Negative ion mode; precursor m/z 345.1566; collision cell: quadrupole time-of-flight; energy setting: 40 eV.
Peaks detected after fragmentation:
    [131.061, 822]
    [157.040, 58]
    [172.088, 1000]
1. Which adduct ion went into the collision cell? [M+HCOO]-
2. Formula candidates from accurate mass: C16H20N4O2 (-0.8 ppm), C15H24O6 (+3.7 ppm), C8H21FN6O5 (+8.8 ppm); 26 CHNOPSFCl formulas within 10 ppm
3. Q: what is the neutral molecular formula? C16H20N4O2
4. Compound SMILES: C1(NC(=O)Nc2cn(-c3ccccc3)nc2C)CCCOC1
